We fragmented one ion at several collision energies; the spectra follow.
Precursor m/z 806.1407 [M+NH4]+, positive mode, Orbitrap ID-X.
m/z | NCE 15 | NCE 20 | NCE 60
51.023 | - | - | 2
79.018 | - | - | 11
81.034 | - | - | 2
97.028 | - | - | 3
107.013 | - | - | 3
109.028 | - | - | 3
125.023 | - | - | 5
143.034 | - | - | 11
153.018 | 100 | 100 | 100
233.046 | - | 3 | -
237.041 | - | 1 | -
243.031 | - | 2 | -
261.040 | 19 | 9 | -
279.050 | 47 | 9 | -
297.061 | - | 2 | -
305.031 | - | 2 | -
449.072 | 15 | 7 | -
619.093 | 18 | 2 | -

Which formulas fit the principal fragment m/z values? 619.093 C27H23O17+; 449.072 C20H17O12+; 153.018 C7H5O4+; 143.034 C6H7O4+; 79.018 C5H3O+
Identify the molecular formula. C34H28O22
Biosynthesis-based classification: Shikimates and Phenylpropanoids; Phenolic acids (C6-C1); Gallotannins
Known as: 1,3,4,6-Tetragalloylglucose
Tentative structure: O=C(OCC1OC(OC(=O)c2cc(O)c(O)c(O)c2)C(O)C(OC(=O)c2cc(O)c(O)c(O)c2)C1OC(=O)c1cc(O)c(O)c(O)c1)c1cc(O)c(O)c(O)c1
